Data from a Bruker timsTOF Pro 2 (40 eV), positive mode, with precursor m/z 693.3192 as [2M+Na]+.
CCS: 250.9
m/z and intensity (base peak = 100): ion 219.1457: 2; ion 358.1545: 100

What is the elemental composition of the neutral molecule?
C17H22FN3O3
